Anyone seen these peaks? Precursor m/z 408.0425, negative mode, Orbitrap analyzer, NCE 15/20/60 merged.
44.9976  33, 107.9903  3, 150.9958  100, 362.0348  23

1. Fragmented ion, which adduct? [M+HCOO]-
2. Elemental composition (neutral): C16H14ClN3O3S
3. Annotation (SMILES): COc1cc(Cl)ccc1C(=O)NCCn1cnc2ccsc2c1=O
